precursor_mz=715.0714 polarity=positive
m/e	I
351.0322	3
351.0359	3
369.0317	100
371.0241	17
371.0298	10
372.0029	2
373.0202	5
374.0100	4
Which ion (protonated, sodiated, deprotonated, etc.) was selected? [2M+Na]+. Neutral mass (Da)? 346.0404. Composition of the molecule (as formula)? C14H11ClN6OS. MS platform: Bruker timsTOF Pro 2. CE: 20 eV. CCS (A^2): 246.3.
